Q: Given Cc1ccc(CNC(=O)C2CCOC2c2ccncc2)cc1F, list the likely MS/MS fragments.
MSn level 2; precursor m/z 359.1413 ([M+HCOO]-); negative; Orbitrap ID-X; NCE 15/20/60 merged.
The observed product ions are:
313.136: 100 (C18H18FN2O2-)
44.998: 52
120.045: 22 (C7H6NO-)
285.104: 8 (C16H14FN2O2-)
206.098: 4
118.066: 3 (C8H8N-)
